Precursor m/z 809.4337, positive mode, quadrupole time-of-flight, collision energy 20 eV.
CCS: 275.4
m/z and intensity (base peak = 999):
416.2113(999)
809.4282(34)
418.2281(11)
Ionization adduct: [2M+Na]+
From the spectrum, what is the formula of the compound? C21H29F2N3O2
